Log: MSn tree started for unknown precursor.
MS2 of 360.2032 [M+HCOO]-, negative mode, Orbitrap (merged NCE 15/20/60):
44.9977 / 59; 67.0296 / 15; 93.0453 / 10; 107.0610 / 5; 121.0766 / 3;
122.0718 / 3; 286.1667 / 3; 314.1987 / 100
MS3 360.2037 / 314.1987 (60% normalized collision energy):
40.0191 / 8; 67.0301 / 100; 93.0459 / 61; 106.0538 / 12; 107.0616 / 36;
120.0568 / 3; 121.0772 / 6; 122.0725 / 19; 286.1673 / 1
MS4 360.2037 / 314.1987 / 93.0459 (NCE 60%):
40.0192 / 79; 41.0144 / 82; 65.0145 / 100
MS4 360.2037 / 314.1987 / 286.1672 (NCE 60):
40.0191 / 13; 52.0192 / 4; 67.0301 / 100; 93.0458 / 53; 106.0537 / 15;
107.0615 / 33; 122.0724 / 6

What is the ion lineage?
C18H26N5O3-, minus CH2O2 gives C17H24N5O-, minus C12H19N3O gives C5H5N2-
C18H26N5O3-, minus CH2O2 gives C17H24N5O-, minus C2H4 gives C15H20N5O-
Formula	C17H25N5O
Smiles	OC1CC(Cn2cccn2)CC1NCc1cc(C2CCC2)[nH]n1
Name	rac-(1R,2R)-2-{[(5-cyclobutyl-1H-pyrazol-3-yl)methyl]amino}-4-[(1H-pyrazol-1-yl)methyl]cyclopentan-1-ol
